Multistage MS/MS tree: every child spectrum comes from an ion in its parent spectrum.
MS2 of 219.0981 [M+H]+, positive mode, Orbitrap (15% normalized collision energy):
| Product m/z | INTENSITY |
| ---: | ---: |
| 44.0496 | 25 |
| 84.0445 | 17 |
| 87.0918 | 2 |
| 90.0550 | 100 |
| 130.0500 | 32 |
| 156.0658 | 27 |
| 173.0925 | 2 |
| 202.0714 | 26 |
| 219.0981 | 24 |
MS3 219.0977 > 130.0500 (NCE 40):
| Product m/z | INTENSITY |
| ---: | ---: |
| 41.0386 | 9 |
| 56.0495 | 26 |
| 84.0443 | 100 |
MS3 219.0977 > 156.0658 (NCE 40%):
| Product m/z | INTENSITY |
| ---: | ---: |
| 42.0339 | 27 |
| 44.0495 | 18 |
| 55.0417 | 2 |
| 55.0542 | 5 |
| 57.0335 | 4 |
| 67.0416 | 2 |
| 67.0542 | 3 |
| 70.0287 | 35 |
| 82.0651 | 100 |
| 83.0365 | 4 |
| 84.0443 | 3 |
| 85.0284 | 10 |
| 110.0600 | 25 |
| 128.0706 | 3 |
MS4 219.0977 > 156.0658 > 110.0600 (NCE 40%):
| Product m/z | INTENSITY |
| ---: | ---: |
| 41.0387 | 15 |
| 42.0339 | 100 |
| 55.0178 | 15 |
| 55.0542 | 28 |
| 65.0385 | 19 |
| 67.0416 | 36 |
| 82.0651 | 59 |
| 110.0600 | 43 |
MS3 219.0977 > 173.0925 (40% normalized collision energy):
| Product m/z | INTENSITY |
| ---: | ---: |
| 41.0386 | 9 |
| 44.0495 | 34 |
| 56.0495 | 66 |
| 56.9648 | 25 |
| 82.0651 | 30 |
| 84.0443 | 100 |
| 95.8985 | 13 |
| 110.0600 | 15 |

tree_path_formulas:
C8H15N2O5+ -(C3H7NO2)-> C5H8NO3+
C8H15N2O5+ -(CH5NO2)-> C7H10NO3+ -(CH2O2)-> C6H8NO+
C8H15N2O5+ -(CH2O2)-> C7H13N2O3+
{"formula": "C8H14N2O5", "name": "Gamma-Glutamylalanine", "smiles": "CC(NC(=O)CCC(N)C(=O)O)C(=O)O"}
